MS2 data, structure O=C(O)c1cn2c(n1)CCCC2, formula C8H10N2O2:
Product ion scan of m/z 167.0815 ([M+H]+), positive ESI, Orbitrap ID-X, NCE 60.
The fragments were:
strong (>30%): 125.0344 [C5H5N2O2+] 167.0816 [C8H11N2O2+]
medium (5-30%): 52.0180 55.0540 [C4H7+] 67.0539 79.0288 [C4H3N2+] 80.0366 [C4H4N2+] 94.0649 121.0759 [C7H9N2+] 126.0422 [C5H6N2O2+] 149.0709 [C8H9N2O+]
